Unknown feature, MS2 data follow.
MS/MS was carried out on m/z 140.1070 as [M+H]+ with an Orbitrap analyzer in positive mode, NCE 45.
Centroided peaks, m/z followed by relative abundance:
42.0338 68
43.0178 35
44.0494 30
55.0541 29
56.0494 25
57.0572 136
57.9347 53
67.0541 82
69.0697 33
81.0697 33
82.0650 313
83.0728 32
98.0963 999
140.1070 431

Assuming [M+H]+, what neutral mass results? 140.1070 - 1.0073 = 139.0997 Da.
Candidate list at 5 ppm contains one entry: C8H13NO (+0.1 ppm, RDBE 3).
Fragment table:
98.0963 C6H12N+, loss of C2H2O
82.0650 C5H8N+, loss of C3H6O
67.0541 C5H7+, loss of C3H7NO
57.0572 C3H7N+, loss of C5H7O
42.0338 C2H4N+, loss of C6H10O
Rough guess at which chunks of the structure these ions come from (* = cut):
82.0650 *C1CCC(*)N1C
Annotated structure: (1R,5S)-8-methyl-8-azabicyclo[3.2.1]octan-3-one (C8H13NO), CN1C2CCC1CC(=O)C2
